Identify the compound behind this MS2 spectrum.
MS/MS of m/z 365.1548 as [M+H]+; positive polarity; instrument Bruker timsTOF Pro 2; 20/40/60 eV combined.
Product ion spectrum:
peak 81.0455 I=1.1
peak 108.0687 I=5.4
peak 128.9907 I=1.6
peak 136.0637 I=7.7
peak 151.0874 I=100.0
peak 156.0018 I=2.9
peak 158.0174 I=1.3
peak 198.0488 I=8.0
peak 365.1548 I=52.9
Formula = C18H22ClFN4O
Smiles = C1CC(NC(=O)c2cc(C(C)C)n(C)n2)CN1c1ccc(Cl)c(F)c1
